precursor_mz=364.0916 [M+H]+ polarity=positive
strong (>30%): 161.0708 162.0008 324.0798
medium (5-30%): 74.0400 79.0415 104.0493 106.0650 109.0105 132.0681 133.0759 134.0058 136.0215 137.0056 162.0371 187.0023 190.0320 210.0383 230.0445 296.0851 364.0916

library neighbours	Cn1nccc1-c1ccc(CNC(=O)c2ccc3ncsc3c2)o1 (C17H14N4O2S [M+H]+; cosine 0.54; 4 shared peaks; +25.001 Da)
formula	C17H15F2N3O2S
fragments	324.0798 C17H14N3O2S+, 162.0008 C8H4NOS+, 161.0708 C9H9N2O+
rdbe	11
smiles	O=C(NCCn1cc(-c2ccoc2)cn1)c1ccccc1SC(F)F
instrument	Orbitrap ID-X, MSn scans merged into one pseudo-MS2
collision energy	merged NCE 15/20/40/60
